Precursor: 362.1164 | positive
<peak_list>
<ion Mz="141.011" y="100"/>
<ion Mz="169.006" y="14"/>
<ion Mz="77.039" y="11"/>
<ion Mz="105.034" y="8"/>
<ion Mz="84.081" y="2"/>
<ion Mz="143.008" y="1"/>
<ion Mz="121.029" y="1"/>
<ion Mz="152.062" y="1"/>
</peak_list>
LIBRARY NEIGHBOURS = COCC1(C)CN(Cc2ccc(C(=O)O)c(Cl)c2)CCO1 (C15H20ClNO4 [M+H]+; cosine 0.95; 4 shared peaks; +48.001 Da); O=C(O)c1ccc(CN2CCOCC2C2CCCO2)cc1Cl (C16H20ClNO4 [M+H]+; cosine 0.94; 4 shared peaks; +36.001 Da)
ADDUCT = [M+H]+
FORMULA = C19H20ClNO4
SMILES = CCN(Cc1ccc(C(=O)O)c(Cl)c1)CC1COc2ccccc2O1
INSTRUMENT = Bruker timsTOF Pro 2
COLLISION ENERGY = 60 eV
CCS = 175.9
